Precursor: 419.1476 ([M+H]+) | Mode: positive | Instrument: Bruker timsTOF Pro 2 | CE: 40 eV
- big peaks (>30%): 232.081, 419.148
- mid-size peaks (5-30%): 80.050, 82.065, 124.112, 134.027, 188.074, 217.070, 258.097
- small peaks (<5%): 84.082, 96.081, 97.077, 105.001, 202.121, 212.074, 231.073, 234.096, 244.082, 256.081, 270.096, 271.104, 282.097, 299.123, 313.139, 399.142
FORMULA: C16H21F3N6O2S
SMILES: Cc1c(NC2CCN(S(=O)(=O)C3CC3)CC2)nn2c(C(F)(F)F)nnc2c1C
